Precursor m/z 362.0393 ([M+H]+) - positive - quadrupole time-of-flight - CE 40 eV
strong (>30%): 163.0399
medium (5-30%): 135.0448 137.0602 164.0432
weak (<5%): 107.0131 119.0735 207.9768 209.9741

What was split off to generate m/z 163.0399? C8H10BrN
Top-ranked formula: C17H16BrNO3
Annotation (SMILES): CCc1cc(Br)ccc1NC(=O)c1ccc2c(c1)OCCO2
